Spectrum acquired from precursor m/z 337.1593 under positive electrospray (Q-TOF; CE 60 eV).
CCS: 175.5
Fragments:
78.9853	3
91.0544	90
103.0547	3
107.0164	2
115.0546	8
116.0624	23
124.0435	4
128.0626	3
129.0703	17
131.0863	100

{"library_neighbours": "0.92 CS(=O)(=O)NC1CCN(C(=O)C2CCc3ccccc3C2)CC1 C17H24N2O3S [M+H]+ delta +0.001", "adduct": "[M+H]+", "neutral_mass": "336.1508", "formula": "C17H24N2O3S", "fragments": "131.0863 C10H11+; 129.0703 C10H9+; 116.0624 C9H8+; 115.0546 C9H7+; 91.0544 C7H7+", "diagnostic_ions": "91.0544 = benzyl/tropylium", "smiles": "CS(=O)(=O)CCNC(=O)N(C1CC1)C1CCCc2ccccc21"}
